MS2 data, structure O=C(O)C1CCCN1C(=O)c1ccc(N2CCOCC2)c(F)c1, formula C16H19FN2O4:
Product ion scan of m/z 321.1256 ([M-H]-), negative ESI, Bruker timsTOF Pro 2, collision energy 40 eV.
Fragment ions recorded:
M/Z;I(rel) (%)
180.0836;100
160.0775;23
91.0194;19
247.0894;15
249.1054;13
130.0659;7
96.0460;7
116.0507;6
199.0870;5
139.0199;4
275.1217;3
Collision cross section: 183.5
